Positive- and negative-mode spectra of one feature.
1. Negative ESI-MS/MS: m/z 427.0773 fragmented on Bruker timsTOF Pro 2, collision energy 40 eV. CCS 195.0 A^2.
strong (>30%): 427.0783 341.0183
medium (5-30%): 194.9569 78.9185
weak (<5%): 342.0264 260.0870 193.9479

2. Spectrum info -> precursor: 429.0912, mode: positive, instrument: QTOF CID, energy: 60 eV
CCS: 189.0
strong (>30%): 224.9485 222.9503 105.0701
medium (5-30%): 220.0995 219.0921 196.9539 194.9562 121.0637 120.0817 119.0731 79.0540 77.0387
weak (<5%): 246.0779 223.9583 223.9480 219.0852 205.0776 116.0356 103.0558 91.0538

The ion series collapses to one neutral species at 428.0846 from 427.0773 as [M-H]-, 428.0839 from 429.0912 as [M+H]+.
FORMULA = C20H21BrN4O2
FRAGMENTS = from the [M+H]+ precursor, 222.9503 C8H4BrN2O+; 194.9562 C7H4BrN2+; 120.0817 C8H10N+; 105.0701 C8H9+; 77.0387 C6H5+
SMILES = C1CN(Cc2cccc(CNC(=O)c3cc(Br)cc4[nH]cnc34)c2)CCO1
